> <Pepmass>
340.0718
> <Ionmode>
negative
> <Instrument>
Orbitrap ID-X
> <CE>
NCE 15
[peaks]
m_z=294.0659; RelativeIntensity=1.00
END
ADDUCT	[M+HCOO]-
CANDIDATE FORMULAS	C9H15FN3O5P (+0.9 ppm), C14H9F4N3 (+1.1 ppm), C9H7F2N9O (-1.9 ppm), C8H11F2N5O5 (+2.6 ppm), C7H16ClF2N3O5 (-3.6 ppm); 23 CHNOPSFCl formulas within 5 ppm
FORMULA	C14H9F4N3
FRAGMENTS	294.0659 C14H8F4N3-
GROUPS	nitrile; benzene ring; pyridine; trifluoromethyl; aryl fluoride
SMILES	c1c(F)cc(CNc2ccc(C#N)nc2)cc1C(F)(F)F
NAME	5-({[3-fluoro-5-(trifluoromethyl)phenyl]methyl}amino)pyridine-2-carbonitrile
